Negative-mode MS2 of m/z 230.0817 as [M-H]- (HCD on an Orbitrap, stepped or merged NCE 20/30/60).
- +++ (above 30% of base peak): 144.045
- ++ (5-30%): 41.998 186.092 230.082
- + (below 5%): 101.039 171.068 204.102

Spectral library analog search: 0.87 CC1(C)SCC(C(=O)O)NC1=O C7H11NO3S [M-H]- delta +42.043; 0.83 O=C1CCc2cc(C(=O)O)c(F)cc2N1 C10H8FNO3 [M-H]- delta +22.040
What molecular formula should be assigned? C13H13NO3
Which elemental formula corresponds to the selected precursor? C13H12NO3-
What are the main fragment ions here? 186.092 C12H12NO-, 144.045 C9H6NO-, 41.998 CNO-
Report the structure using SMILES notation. CC(C)n1cc(C(=O)O)c2ccccc2c1=O
